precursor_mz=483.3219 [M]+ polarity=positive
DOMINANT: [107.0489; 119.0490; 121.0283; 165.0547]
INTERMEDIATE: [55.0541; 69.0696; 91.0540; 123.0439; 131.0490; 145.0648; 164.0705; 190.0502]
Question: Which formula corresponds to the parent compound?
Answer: C29H43N2O4+
Question: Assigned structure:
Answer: CCCCCCCCOc1ccccc1C(=O)Nc1ccc(C(=O)OCC[N+](C)(CC)CC)cc1
Question: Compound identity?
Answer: Otilonium
Question: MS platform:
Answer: Orbitrap ID-X
Question: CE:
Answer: NCE 60%
